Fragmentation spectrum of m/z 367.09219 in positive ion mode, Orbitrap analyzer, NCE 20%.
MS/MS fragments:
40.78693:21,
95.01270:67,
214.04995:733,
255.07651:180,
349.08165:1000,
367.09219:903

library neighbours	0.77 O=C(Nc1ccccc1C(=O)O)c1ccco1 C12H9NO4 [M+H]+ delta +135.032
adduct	[M+H]+
candidate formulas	C14H21Cl2FN4S (+0.3 ppm), C19H14N2O6 (-0.7 ppm), C10H16F2N8OS2 (-2.0 ppm), C12H20ClN4O5P (-2.9 ppm), C14H23ClF4S2 (-4.6 ppm); 73 CHNOPSFCl formulas within 5 ppm
formula	C19H14N2O6
fragments	349.08165 C19H13N2O5+; 255.07651 C14H11N2O3+; 214.04995 C12H8NO3+
neutral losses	H2O (water) to 349.08165
groups	carboxylic acid; amide; phenol; benzene ring; furan
smiles	O=C(Nc1ccc(O)c(C(=O)O)c1)c1cccc(NC(=O)c2ccco2)c1
